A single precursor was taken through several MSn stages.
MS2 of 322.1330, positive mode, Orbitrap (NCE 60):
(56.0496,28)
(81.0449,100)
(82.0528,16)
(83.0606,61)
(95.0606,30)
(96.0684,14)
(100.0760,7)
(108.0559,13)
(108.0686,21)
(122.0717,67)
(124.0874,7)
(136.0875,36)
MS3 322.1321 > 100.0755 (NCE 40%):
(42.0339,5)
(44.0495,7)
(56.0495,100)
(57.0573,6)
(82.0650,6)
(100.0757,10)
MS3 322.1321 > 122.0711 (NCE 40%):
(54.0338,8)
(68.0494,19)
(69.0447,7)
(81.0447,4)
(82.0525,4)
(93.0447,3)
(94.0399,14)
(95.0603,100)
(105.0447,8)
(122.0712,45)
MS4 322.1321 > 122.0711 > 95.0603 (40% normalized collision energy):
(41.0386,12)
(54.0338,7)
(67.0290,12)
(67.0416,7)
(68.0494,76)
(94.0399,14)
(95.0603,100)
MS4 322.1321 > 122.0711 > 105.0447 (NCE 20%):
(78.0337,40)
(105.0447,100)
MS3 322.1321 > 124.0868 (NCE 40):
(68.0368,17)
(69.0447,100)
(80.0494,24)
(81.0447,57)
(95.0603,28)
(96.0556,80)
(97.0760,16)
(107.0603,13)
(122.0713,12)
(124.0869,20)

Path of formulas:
C16H21ClN3O2+ -(C11H11ClN2O)-> C5H10NO+
C16H21ClN3O2+ -(C10H13ClO2)-> C6H8N3+ -(CHN)-> C5H7N2+
C16H21ClN3O2+ -(C10H13ClO2)-> C6H8N3+ -(H3N)-> C6H5N2+
C16H21ClN3O2+ -(C10H11ClO2)-> C6H10N3+
What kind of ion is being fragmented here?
[M+H]+
From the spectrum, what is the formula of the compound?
C16H20ClN3O2
SMILES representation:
c12cncn1CCN(CC(O)COc1cc(C)ccc1Cl)C2
